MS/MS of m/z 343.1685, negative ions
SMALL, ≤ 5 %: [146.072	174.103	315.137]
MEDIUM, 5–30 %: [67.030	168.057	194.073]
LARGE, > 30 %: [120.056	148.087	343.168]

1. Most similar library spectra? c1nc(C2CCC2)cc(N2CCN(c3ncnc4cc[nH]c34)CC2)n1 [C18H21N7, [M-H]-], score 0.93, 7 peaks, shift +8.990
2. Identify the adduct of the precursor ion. [M-H]-
3. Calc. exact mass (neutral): 344.1761
4. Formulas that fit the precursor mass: C17H21FN6O (-0.9 ppm), C17H29O5P (+1.5 ppm), C16H31ClF2OS (+1.6 ppm), C13H30Cl2N4O2 (+3.5 ppm), C14H27F3N2O2S (+3.6 ppm); 28 CHNOPSFCl formulas within 5 ppm
5. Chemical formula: C17H21FN6O
6. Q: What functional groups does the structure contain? piperazine, pyrimidine, aryl fluoride
7. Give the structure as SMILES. Cc1nc(N2CCN(c3cc(C4CCC4)ncn3)CC2)[nH]c(=O)c1F
8. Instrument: Orbitrap ID-X
9. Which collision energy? stepped or merged NCE 20/45/60
